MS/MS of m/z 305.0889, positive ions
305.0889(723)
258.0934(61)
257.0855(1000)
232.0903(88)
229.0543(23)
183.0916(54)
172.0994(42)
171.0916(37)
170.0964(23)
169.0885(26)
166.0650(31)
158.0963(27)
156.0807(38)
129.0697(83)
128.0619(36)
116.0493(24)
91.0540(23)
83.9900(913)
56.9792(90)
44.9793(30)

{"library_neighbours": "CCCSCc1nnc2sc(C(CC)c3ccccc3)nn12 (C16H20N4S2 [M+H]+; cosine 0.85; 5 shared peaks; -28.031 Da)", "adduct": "[M+H]+", "candidate_formulas": "C14H16N4S2 (0.0 ppm), C16H11F3N2O (-2.4 ppm), C9H17FO10 (+3.4 ppm), C11H23ClFO2PS (-4.2 ppm); 29 CHNOPSFCl formulas within 5 ppm", "formula": "C14H16N4S2", "smiles": "CSCc1nnc2sc(CCCc3ccccc3)nn12", "instrument": "Orbitrap ID-X, MSn scans merged into one pseudo-MS2", "collision_energy": "merged NCE 20/30/40/60"}
